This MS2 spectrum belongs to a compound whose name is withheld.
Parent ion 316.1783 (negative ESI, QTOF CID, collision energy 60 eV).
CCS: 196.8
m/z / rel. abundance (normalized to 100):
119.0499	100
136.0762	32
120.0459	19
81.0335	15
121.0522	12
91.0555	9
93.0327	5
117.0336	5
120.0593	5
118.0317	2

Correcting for [M-H]-, the parent compound comes out at 316.1783 + 1.0073 = 317.1856 Da.
10 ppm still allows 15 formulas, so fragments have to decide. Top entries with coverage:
C16H23N5O2 +1.3 ppm, 100%
C13H24FN5O3 -2.3 ppm, 98%
C11H24ClN9 +4.0 ppm, 98%
Coverage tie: C16H23N5O2 and C11H24ClN9. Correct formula C16H23N5O2, mass error +1.3 ppm, RDBE 8.
With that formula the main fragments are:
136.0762 C8H10NO-, loss of C8H12N4O
121.0522 C5H5N4-, loss of C11H17NO2
120.0459 C7H6NO-, loss of C9H16N4O
119.0499 C8H7O-, loss of C8H15N5O
117.0336 C8H5O-, loss of C8H17N5O
93.0327 C6H5O-, loss of C10H17N5O
91.0555 C7H7-, loss of C9H15N5O2
Bond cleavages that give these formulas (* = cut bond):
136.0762 *NC(C)c1cccc(O)c1
120.0459 *NC(*)c1cccc(O)c1
119.0499 *C(C)c1cccc(O)c1
93.0327 *c1cccc(O)c1
Verdict: n1(CCN(C)C)ccc(NC(=O)NC(C)c2cccc(O)c2)n1 (formula C16H23N5O2).
